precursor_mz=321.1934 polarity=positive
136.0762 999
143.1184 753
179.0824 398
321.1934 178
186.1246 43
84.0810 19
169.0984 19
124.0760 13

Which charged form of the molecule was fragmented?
[M+H]+
Neutral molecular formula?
C16H24N4O3
Assign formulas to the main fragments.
186.1246 C8H16N3O2+; 179.0824 C9H11N2O2+; 143.1184 C7H15N2O+; 136.0762 C8H10NO+
Connectivity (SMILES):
CC(=O)NC1CCCN(C(=O)NCc2ccc(C)n(C)c2=O)C1
MS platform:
Bruker timsTOF Pro 2
Collision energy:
20 eV
